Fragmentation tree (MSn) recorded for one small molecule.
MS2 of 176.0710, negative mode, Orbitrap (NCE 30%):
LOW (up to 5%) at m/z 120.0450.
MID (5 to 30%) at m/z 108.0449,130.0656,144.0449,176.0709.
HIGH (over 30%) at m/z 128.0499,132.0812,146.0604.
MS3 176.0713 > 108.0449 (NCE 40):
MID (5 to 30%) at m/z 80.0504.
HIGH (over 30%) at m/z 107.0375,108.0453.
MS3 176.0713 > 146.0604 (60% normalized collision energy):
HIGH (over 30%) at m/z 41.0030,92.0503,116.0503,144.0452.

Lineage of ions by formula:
C10H10NO2- -(C4H4O)-> C6H6NO-
C10H10NO2- -(CH2O)-> C9H8NO-
Adduct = [M-H]-
Formula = C10H11NO2
Smiles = c1(C(=O)O)ccnc2c1CCCC2
Name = 5,6,7,8-Tetrahydroquinoline-4-carboxylic acid
